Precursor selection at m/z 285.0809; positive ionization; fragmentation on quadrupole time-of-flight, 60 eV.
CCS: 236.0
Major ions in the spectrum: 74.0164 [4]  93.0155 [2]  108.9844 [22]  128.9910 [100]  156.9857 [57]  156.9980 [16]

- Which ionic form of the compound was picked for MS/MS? [M+H]+
- Formula: C13H14ClFN2O2
- Annotated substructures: amide; benzene ring; piperidine; aryl fluoride; aryl chloride
- Proposed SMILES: NC(=O)C1CCN(C(=O)c2ccc(Cl)cc2F)CC1
